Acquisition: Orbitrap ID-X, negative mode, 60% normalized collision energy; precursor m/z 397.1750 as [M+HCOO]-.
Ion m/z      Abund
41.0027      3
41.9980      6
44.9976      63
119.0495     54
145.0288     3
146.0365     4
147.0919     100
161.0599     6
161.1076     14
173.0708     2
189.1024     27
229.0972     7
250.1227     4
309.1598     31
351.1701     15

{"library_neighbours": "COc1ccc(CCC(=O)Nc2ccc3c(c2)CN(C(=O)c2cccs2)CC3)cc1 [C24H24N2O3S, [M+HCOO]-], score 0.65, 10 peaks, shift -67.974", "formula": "C21H24N2O3", "diagnostic_ions": "41.9980 = cyanate", "smiles": "COc1ccc(CCC(=O)Nc2ccc3c(c2)N(C(C)=O)CCC3)cc1"}
